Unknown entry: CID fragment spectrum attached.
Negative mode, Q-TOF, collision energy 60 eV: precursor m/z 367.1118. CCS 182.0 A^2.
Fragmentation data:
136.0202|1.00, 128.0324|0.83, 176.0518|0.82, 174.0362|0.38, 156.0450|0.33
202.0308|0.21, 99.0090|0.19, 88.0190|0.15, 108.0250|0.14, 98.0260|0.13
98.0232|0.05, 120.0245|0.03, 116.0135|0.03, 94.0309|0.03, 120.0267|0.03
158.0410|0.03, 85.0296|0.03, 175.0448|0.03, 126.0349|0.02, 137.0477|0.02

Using [M-H]-, the arithmetic 367.1118 + 1.0073 gives 368.1191 Da for M.
Candidates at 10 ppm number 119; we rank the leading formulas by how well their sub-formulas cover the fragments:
C17H18F2N2O5 +1.9 ppm, 100%
C13H17FN8O2S +3.1 ppm, 100%
C12H16N8O6 -0.6 ppm, 95%
Rather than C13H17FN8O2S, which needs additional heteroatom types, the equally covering C17H18F2N2O5 is selected (+1.9 ppm, RDBE 9).
MS2 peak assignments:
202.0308 C11H5FNO2-, loss of C6H12FNO3
176.0518 C10H7FNO-, loss of C7H10FNO4
174.0362 C10H5FNO-, loss of C7H12FNO4
156.0450 C10H6NO-, loss of C7H11F2NO4
136.0202 C7H3FNO-, loss of C10H14FNO4
128.0324 C6H4F2N-, loss of C11H13NO5
99.0090 C4H3O3-, loss of C13H14F2N2O2
Proposed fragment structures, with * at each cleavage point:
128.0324 *N(*)c1ccc(F)cc1F
Answer: 2-{4-[1-(2,4-difluorophenyl)-5-oxopyrrolidine-3-carbonyl]morpholin-2-yl}acetic acid; C17H18F2N2O5; O=C(O)CC1CN(C(=O)C2CC(=O)N(c3ccc(F)cc3F)C2)CCO1
